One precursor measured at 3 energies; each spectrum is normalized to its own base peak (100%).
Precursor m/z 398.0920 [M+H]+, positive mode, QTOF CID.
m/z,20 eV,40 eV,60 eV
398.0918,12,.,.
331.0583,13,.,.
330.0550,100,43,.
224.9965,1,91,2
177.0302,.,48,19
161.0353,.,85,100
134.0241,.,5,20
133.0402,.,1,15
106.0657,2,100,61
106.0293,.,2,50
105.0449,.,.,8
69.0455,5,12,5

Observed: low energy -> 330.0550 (C15H12N3O4S+) base peak; high energy -> 161.0353 (C8H5N2O2+) base peak.
{"fragments": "330.0550 C15H12N3O4S+, 224.9965 C8H5N2O4S+, 161.0353 C8H5N2O2+, 133.0402 C7H5N2O+, 106.0657 C7H8N+, 69.0455 C3H5N2+", "formula": "C18H15N5O4S", "smiles": "O=c1[nH]c(=O)c2cc(S(=O)(=O)Nc3ccc(Cn4ccnc4)cc3)ccc2[nH]1"}
